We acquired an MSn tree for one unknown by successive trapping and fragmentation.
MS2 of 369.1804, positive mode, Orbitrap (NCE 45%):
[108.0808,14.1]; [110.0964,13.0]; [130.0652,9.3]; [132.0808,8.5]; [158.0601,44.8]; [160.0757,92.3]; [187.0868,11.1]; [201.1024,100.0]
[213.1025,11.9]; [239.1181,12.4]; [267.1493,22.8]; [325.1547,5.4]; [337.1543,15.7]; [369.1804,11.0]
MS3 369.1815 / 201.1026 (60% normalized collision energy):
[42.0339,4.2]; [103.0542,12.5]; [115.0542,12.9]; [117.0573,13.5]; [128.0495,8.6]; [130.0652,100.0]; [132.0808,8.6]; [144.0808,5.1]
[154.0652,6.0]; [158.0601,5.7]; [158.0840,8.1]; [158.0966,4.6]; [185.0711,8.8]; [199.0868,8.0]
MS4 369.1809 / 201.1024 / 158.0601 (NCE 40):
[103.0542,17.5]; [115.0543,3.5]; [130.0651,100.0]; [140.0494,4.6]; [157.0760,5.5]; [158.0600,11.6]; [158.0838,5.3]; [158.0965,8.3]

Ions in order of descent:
C21H25N2O4+, minus C9H12O3 gives C12H13N2O+, minus C2H5N gives C10H8NO+
1. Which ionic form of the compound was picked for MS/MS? [M+H]+
2. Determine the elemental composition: C21H24N2O4
3. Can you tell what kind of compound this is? Organoheterocyclic compounds > Indolizidines
4. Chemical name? Uncarine A
5. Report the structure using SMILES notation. COC(=O)C1=COC(C)C2CN3CCC4(C(=O)Nc5ccccc54)C3CC12
6. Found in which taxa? Uncaria tomentosa, Mitragyna speciosa, Mitragyna parvifolia and others
